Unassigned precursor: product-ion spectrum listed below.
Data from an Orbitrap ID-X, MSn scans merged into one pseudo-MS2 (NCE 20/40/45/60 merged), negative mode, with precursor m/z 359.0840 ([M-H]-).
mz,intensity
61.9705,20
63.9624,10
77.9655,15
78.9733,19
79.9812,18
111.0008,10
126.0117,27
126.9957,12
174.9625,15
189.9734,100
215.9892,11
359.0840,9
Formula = C15H21ClN2O4S
Smiles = CC(NS(=O)(=O)c1ccc(Cl)cc1)C(=O)NCC1(O)CCCC1
